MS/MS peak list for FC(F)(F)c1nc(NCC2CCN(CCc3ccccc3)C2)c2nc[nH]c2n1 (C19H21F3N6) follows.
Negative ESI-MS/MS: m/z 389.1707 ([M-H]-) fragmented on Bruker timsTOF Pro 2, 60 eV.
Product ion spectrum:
117.021 385 C5HN4-
132.032 330 C5H2N5-
186.016 310
187.024 170 C6H2F3N4-
201.027 999
213.038 21 C8H4F3N4-
214.035 920 C7H3F3N5-
228.050 30 C8H5F3N5-
241.058 23
242.066 366 C9H7F3N5-
254.066 73 C10H7F3N5-
256.082 82 C10H9F3N5-
283.093 31 C11H10F3N6-
297.109 81 C12H12F3N6-
